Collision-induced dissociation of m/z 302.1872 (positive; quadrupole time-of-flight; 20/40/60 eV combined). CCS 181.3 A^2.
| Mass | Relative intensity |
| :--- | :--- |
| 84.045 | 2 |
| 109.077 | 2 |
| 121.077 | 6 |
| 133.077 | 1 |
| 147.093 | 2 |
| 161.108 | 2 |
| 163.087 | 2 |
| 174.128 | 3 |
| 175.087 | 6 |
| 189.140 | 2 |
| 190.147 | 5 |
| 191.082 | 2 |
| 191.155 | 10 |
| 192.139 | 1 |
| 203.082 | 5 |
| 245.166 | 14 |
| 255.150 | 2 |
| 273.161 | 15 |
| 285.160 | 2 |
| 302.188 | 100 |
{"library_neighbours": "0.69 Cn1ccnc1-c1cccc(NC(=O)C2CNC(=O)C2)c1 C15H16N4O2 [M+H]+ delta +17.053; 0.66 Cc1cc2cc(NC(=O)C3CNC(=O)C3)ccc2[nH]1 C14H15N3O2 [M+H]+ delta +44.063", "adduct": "[M+H]+", "candidate_formulas": "C12H26F3N3S (-0.1 ppm), C14H24FN3O3 (-0.8 ppm), C8H25FN7O2P (+2.6 ppm), C17H23N3O2 (+3.0 ppm); 16 CHNOPSFCl formulas within 10 ppm", "formula": "C17H23N3O2", "name": "N-[3-(azepan-1-yl)phenyl]-5-oxopyrrolidine-3-carboxamide", "smiles": "O=C1CC(C(=O)Nc2cccc(N3CCCCCC3)c2)CN1"}
